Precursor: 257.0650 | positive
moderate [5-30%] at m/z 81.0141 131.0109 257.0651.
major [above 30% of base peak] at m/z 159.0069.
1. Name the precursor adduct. [M+H]+
2. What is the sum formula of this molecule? C10H7F3N4O
3. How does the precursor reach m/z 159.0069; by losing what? C3H6N4
4. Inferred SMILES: Cc1nc(NC(=O)c2c(F)ccc(F)c2F)n[nH]1
5. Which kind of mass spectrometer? Bruker timsTOF Pro 2
6. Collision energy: 20/40/60 eV combined
7. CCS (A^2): 150.9
